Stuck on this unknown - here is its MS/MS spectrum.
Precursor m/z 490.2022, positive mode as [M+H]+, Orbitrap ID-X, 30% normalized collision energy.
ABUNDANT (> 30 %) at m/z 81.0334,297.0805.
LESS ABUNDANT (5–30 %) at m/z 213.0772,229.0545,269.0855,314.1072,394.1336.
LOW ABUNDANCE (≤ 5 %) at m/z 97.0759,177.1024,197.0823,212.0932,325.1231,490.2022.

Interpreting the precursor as [M+H]+ gives M = 490.2022 - 1.0073, i.e. 489.1949 Da.
Of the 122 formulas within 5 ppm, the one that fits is C25H27N7O2S (+0.5 ppm, RDBE 16).
Assigned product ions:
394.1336 C20H20N5O2S+, loss of C5H8N2
314.1072 C15H16N5OS+, loss of C10H12N2O
297.0805 C15H13N4OS+, loss of C10H15N3O
269.0855 C14H13N4S+, loss of C11H15N3O2
81.0334 C5H5O+, loss of C20H23N7OS
Likely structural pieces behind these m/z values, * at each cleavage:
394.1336 *CCc1nc2c3ccccc3nc(SC(CC)C(=O)NCc3ccco3)n2n1
297.0805 *CCc1nc2c3ccccc3nc(SC(CC)C(*)=O)n2n1
269.0855 *CCc1nc2c3ccccc3nc(SC(*)CC)n2n1
81.0334 *Cc1ccco1
Output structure CCC(Sc1nc2ccccc2c2nc(CCn3nc(C)cc3C)nn12)C(=O)NCc1ccco1, formula C25H27N7O2S.
